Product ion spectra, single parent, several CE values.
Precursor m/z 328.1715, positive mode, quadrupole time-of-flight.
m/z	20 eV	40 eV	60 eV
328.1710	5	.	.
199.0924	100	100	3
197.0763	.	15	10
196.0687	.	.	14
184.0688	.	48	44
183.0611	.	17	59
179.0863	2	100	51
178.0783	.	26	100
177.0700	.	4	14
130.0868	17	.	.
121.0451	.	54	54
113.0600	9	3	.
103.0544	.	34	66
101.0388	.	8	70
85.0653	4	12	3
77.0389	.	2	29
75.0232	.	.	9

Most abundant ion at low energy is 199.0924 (C14H12F+); at high energy it is 178.0783 (C11H11FO+).
Which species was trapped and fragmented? [M+H]+. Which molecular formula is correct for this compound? C20H22FNO2. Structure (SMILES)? O=C(NC(Cc1ccc(F)cc1)c1ccccc1)C1CCOCC1.
